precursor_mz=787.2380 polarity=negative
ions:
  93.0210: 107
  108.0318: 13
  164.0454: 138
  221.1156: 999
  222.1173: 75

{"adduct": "[2M-H]-", "formula": "C16H19FN6O3S", "smiles": "S(=O)(=O)(Cc1ccc(F)cc1)NC(c1nc(-c2nnc[nH]2)no1)C(C)(C)C", "instrument": "Bruker timsTOF Pro 2", "collision_energy": "60 eV", "ccs": "257.1"}
